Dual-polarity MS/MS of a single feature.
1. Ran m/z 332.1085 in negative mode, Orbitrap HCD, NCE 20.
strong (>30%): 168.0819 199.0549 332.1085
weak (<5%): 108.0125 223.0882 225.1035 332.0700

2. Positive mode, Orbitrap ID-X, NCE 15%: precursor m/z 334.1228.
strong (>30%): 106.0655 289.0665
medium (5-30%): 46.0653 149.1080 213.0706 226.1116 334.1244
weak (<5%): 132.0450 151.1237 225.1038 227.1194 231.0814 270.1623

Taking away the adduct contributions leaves 333.1158 from 332.1085 as [M-H]-; 333.1155 from 334.1228 as [M+H]+.
Q: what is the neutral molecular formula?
C16H19N3O3S
Determine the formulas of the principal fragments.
from the [M-H]- precursor, 199.0549 C8H11N2O2S-, 108.0125 C2H6NO2S-
Report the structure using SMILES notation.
CN(C)S(=O)(=O)N(CC(=O)Nc1ccccc1)c1ccccc1
